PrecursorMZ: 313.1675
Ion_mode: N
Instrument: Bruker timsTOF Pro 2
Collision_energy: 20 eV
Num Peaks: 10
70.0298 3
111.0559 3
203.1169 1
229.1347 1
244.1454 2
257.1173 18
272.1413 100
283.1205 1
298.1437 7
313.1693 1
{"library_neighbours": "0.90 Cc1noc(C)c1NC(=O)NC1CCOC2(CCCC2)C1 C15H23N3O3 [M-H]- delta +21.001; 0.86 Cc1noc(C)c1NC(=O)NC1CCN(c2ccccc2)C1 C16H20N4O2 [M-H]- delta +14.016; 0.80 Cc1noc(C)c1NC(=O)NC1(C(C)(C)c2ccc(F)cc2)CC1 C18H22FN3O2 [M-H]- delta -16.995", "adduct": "[M-H]-", "formula": "C17H22N4O2", "smiles": "c1(C)onc(C)c1NC(=O)NCC1CCN(c2ccccc2)C1"}
